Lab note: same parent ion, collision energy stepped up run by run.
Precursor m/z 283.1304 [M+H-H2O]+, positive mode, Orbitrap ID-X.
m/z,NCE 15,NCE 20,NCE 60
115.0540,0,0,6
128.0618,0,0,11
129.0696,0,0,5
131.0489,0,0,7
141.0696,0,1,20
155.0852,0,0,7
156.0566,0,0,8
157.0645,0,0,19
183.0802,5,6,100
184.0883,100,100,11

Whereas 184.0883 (C13H12O+) is the most intense fragment under gentle conditions, 183.0802 (C13H11O+) prevails under harsh ones.
Fragments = 184.0883 C13H12O+, 183.0802 C13H11O+, 157.0645 C11H9O+, 141.0696 C11H9+, 128.0618 C10H8+
Formula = C14H16N6O2
Smiles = CC(O)c1ccc(-c2ccc(CNn3nnnc3N)o2)cc1
